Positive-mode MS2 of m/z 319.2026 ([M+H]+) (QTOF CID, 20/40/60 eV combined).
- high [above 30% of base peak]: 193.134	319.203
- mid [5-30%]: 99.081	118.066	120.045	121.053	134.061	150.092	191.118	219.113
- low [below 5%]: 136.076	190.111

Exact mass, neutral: 318.1943
Q: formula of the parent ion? C18H27N2O3+
Fragment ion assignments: 219.113 C12H15N2O2+; 193.134 C11H17N2O+; 191.118 C11H15N2O+; 150.092 C9H12NO+; 134.061 C8H8NO+; 121.053 C7H7NO+; 120.045 C7H6NO+; 99.081 C6H11O+
The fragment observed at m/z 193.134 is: C11H17N2O+
Proposed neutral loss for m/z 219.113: C6H12O
Molecular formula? C18H26N2O3
RDB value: 7
Q: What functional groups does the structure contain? amide, methoxy, aniline nitrogen, benzene ring, piperazine
Chemical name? 1-(2-methoxyphenyl)-4-(2-methyloxane-3-carbonyl)piperazine
Which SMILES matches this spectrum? COc1ccccc1N1CCN(C(=O)C2CCCOC2C)CC1
